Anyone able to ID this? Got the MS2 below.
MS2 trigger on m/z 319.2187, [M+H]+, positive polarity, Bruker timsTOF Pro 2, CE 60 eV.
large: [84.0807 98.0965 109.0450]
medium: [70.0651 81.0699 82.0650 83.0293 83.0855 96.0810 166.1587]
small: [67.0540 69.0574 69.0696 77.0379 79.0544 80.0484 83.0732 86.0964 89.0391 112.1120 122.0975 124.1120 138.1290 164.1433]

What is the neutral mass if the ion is [M+H]+? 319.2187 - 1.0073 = 318.2114 Da.
13 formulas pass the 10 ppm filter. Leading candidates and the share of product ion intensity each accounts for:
C16H28F2N2O2 -1.4 ppm, 74%
C19H27FN2O +2.1 ppm, 99%
C12H24F2N8 +7.0 ppm, 99%
C16H31FN2OS -8.5 ppm, 74%
Tie-break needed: C19H27FN2O = C12H24F2N8 on fragment coverage. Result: C19H27FN2O (+2.1 ppm, RDBE 7).
Fragment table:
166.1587 C11H20N+, loss of C8H8FNO
109.0450 C7H6F+, loss of C12H22N2O; fluorobenzyl
98.0965 C6H12N+, loss of C13H16FNO
84.0807 C5H10N+, loss of C14H18FNO; tetrahydropyridinium (piperidine type)
83.0855 C6H11+, loss of C13H17FN2O
81.0699 C6H9+, loss of C13H19FN2O
70.0651 C4H8N+, loss of C15H20FNO
Bond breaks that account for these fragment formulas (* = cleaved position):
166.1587 *C1CCN(CC2CCCC2)CC1
109.0450 *Cc1cccc(F)c1
84.0807 *C1CCN(*)CC1
83.0855 *CC1CCCC1
All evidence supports C19H27FN2O with the connectivity O=C(Cc1cccc(F)c1)NC1CCN(CC2CCCC2)CC1.
